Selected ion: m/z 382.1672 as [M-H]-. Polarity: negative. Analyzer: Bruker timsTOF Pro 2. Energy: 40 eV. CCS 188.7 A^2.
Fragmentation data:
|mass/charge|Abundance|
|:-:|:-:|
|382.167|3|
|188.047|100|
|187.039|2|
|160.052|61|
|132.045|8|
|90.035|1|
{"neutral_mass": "383.1758", "formula": "C20H22FN5O2", "rdbe": "12", "groups": "amide, aniline nitrogen, benzene ring, piperazine, pyrazole, pyrimidine, aryl fluoride", "smiles": "Cc1[nH]c2ccnn2c(=O)c1CC(=O)N1CCN(c2ccccc2F)CC1C", "name": "6-{2-[4-(2-fluorophenyl)-2-methylpiperazin-1-yl]-2-oxoethyl}-5-methyl-4H,7H-pyrazolo[1,5-a]pyrimidin-7-one"}
